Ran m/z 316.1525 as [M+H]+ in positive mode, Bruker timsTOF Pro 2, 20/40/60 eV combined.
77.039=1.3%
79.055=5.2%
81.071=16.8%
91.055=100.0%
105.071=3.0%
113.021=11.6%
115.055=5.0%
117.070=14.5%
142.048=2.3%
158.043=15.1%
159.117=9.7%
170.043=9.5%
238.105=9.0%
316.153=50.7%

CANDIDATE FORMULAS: C9H20F3N7S (-0.2 ppm), C16H20F3NO2 (+1.9 ppm), C18H21NO4 (-5.8 ppm), C9H23FN5O4P (-6.2 ppm), C11H18F5N5 (-9.6 ppm); 38 CHNOPSFCl formulas within 10 ppm
FORMULA: C16H20F3NO2
FRAGMENTS: 159.117 C12H15+; 158.043 C4H7F3NO2+; 113.021 C3H4F3O+; 91.055 C7H7+; 81.071 C6H9+
SMILES: C(F)(F)(F)COCC(=O)NCC1CCCC1c1ccccc1
NAME: N-[(2-phenylcyclopentyl)methyl]-2-(2,2,2-trifluoroethoxy)acetamide
